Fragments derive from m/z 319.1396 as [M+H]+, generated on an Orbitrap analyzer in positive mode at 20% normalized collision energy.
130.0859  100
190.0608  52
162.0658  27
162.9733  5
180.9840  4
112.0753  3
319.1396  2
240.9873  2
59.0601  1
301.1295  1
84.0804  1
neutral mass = 318.1328
formula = C15H18N4O4
fragments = 190.0608 C9H8N3O2+, 162.0658 C8H8N3O+, 130.0859 C6H12NO2+
smiles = Cc1nc2cc[nH]n2c(=O)c1CC(=O)N1CCCC(C(=O)O)C1
